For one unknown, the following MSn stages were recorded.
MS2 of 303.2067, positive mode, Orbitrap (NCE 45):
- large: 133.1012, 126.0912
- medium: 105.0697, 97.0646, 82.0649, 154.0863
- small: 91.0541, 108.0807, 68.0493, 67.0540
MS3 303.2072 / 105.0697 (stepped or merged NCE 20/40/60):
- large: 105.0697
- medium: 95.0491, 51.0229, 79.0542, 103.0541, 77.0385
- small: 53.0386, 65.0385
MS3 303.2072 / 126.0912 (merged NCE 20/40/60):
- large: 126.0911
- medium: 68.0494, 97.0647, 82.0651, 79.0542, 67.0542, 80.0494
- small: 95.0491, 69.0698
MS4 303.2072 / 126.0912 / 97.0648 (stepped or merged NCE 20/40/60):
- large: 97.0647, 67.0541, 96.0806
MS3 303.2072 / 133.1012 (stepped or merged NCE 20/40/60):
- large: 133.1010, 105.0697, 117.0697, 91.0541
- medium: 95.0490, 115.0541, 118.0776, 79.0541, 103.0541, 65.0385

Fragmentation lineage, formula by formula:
C18H27N2O2+, minus C10H18N2O2 gives C8H9+
C18H27N2O2+, minus C11H15NO gives C7H12NO+, minus CH3N gives C6H9O+
C18H27N2O2+, minus C8H14N2O2 gives C10H13+
Adduct: [M+H]+
Formula: C18H26N2O2
Smiles: c1(CNC(=O)C23CCOCC2CNC3)ccc(C(C)C)cc1
